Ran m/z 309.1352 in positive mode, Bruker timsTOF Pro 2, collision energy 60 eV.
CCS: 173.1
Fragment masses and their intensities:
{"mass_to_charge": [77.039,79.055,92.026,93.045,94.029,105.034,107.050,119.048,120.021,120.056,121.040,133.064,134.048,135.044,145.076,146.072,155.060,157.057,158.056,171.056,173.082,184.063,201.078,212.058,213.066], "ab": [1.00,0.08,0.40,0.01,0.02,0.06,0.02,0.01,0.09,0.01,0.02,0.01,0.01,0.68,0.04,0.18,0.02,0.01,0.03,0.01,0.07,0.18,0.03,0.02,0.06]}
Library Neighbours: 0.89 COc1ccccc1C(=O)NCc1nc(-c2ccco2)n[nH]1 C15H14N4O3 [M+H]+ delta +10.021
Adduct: [M+H]+
Candidate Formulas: C17H16N4O2 (+1.9 ppm), C15H21N2O3P (-3.4 ppm), C16H21ClN2O2 (-4.0 ppm); 37 CHNOPSFCl formulas within 10 ppm
Formula: C17H16N4O2
Fragments: 184.063 C11H8N2O+, 146.072 C8H8N3+, 135.044 C8H7O2+, 79.055 C6H7+, 77.039 C6H5+
Smiles: COc1ccccc1C(=O)Nc1cnccc1-n1cc(C)cn1
